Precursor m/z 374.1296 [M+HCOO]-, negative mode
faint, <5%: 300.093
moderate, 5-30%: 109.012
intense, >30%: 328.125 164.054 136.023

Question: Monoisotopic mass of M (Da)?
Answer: 329.1310
Question: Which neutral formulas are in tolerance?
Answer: C16H19N5OS (+1.1 ppm), C8H15F4N9O (-6.6 ppm), C13H20ClF4N3 (+9.7 ppm); 45 CHNOPSFCl formulas within 10 ppm
Question: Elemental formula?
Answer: C16H19N5OS
Question: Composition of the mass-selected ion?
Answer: C17H20N5O3S-
Question: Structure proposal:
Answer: O=C(NCc1nnc2n1CCC2)NC1CCSc2ccccc21
Question: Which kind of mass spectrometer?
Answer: Bruker timsTOF Pro 2
Question: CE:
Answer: stepped 20/40/60 eV
Question: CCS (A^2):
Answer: 188.2
